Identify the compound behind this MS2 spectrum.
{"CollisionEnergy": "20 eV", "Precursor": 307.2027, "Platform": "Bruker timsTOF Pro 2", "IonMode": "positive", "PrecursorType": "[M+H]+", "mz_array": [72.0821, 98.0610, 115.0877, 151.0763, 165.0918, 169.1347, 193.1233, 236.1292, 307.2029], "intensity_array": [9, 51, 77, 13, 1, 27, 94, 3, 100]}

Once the [M+H]+ adduct is accounted for, M = 307.2027 - 1.0073 = 306.1954 Da.
Only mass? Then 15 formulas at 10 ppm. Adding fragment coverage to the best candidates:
C17H26N2O3 +3.5 ppm, 97%
C12H27ClN6O +6.3 ppm, 97%
C11H27N6O2P +6.9 ppm, 92%
C10H23FN8O2 +8.6 ppm, 91%
Candidate C17H26N2O3 preferred (+3.5 ppm, RDBE 6); candidates such as C12H27ClN6O achieve the same coverage only with more heteroatom kinds.
Product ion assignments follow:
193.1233 C12H17O2+, loss of C5H10N2O
169.1347 C9H17N2O+, loss of C8H10O2
115.0877 C5H11N2O+, loss of C12H16O2
98.0610 C5H8NO+, loss of C12H19NO2
72.0821 C4H10N+, loss of C13H17NO3
Fragments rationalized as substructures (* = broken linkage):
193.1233 *CC(C)(C)c1ccc(OC)c(OC)c1
169.1347 *C(C)(C)CNC(=O)N1CCCC1
115.0877 *NC(=O)N1CCCC1
98.0610 *C(=O)N1CCCC1
Our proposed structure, C1CCCN1C(=O)NCC(C)(C)c1ccc(OC)c(OC)c1, matches the formula C17H26N2O3.
